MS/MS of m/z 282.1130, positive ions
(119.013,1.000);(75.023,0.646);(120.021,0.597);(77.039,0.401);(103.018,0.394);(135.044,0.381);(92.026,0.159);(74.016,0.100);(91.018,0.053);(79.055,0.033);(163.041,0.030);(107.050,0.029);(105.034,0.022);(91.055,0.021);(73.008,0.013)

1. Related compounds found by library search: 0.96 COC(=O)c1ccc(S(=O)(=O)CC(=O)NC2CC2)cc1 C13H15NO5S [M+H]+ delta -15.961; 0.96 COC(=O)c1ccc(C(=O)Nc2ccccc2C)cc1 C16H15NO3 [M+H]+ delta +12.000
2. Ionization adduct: [M+H-CH3OH]+
3. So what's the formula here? C18H19NO4
4. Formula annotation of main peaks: 120.021 C7H4O2+, 119.013 C7H3O2+, 103.018 C7H3O+, 77.039 C6H5+, 75.023 C6H3+
5. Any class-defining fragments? 77.039 = phenyl
6. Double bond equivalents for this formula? 10
7. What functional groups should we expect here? ester; amide; methoxy; benzene ring
8. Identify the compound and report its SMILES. COC(=O)c1cccc(C(=O)Nc2cccc(C(C)OC)c2)c1
9. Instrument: Bruker timsTOF Pro 2
10. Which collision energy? 60 eV
11. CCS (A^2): 171.3
